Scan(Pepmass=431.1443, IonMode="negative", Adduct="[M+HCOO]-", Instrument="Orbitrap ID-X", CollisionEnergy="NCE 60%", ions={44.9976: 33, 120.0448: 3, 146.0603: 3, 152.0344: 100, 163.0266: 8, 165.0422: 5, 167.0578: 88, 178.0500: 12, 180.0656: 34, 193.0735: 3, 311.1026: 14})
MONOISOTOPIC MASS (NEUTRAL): 386.1478
Which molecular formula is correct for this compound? C20H22N2O6
Predicted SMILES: COc1cc(N2CC(CNC(=O)c3ccccc3)OC2=O)cc(OC)c1OC
